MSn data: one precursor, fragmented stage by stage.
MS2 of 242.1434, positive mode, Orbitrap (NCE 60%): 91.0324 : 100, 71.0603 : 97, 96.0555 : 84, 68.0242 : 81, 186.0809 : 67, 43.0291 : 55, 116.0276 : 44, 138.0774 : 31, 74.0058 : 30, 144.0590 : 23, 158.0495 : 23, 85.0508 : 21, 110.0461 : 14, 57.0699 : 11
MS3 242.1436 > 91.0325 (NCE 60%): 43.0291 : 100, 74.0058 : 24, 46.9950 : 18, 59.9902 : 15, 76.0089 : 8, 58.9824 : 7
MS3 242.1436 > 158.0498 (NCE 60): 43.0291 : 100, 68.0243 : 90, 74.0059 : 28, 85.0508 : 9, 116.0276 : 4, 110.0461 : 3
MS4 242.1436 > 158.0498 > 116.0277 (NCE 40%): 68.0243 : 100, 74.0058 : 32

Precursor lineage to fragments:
C10H20N5S+ -(C6H12)-> C4H8N5S+ -(CH2N2)-> C3H6N3S+
- Precursor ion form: [M+H]+
- Empirical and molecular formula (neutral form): C10H19N5S
- Common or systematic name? Terbutryn
- Elucidated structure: CCNc1nc(NC(C)(C)C)nc(SC)n1
